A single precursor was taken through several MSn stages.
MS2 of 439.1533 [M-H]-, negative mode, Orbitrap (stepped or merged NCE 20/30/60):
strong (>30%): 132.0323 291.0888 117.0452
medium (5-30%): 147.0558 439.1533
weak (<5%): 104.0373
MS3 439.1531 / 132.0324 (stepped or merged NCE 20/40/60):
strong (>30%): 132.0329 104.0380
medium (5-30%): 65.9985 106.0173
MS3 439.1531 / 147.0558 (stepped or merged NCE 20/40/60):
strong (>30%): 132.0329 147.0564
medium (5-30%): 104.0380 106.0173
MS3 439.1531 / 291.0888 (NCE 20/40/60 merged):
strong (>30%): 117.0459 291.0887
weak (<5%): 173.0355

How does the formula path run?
C24H19N6O3-, minus C16H12N4O2 gives C8H7N2O-
C24H19N6O3-, minus C8H8N2O gives C16H11N4O2-
{"formula": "C24H20N6O3", "smiles": "c1c(NC(=O)c2cc3ccccn3n2)ccc(NC(=O)c2cnc3cc(OC)ccn23)c1C"}
